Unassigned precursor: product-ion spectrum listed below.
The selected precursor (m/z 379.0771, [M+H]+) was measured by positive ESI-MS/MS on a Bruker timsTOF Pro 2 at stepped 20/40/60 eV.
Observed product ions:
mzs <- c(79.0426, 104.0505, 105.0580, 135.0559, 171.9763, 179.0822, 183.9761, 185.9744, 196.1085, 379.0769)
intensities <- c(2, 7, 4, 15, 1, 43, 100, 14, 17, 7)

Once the [M+H]+ adduct is accounted for, M = 379.0771 - 1.0073 = 378.0698 Da.
The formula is C16H19BrN4O2 (+1.8 ppm, RDBE 9).
Formulas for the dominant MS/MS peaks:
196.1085 C9H14N3O2+, loss of C7H6BrN
183.9761 C7H7BrN+, loss of C9H13N3O2
179.0822 C9H11N2O2+, loss of C7H9BrN2
135.0559 C7H7N2O+, loss of C9H13BrN2O
105.0580 C7H7N+, loss of C9H13BrN3O2
104.0505 C7H6N+, loss of C9H14BrN3O2
Pieces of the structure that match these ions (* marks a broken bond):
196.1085 *NC(=O)c1n[nH]c2c1CC(C)OC2C
183.9761 *CCc1ccncc1Br
179.0822 *C(=O)c1n[nH]c2c1CC(C)OC2C
105.0580 *CCc1ccncc1*
Result: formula C16H19BrN4O2, SMILES CC1Cc2c(C(=O)NCCc3ccncc3Br)n[nH]c2C(C)O1
